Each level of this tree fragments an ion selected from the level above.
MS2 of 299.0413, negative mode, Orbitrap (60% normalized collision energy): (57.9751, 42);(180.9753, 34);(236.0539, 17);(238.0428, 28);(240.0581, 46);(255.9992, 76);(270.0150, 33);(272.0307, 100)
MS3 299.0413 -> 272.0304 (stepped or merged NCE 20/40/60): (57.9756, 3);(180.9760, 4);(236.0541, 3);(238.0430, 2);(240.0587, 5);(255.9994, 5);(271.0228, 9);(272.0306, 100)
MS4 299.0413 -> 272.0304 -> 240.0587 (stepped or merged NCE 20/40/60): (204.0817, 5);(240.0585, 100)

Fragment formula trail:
C16H12ClN2S- -(CHN)-> C15H11ClNS- -(S)-> C15H11ClN-
Adduct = [M-H]-
Formula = C16H13ClN2S
Smiles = Cc1ccccc1C1=NCC(=S)Nc2ccc(Cl)cc21
